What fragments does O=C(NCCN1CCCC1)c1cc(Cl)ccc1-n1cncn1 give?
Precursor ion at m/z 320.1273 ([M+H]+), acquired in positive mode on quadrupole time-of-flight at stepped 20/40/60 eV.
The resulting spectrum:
Strong (>30%): 320.127, 205.028, 249.054, 222.043. Medium (5-30%): 123.996, 206.012, 178.017, 179.001, 151.007, 150.011.
